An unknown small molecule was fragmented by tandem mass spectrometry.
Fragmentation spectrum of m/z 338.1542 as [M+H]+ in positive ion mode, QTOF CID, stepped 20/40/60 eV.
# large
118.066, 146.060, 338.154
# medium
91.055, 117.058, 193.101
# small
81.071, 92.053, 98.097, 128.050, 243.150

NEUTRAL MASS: 337.1460
PRECURSOR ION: C16H24N3O3S+
FRAGMENTS: 146.060 C9H8NO+, 118.066 C8H8N+, 117.058 C8H7N+, 91.055 C7H7+, 81.071 C6H9+
FORMULA: C16H23N3O3S
RDBE: 7
GROUPS: amide, sulfonamide, pyridine
SMILES: CS(=O)(=O)NC1CCCC1CNC(=O)C1CC1c1cccnc1
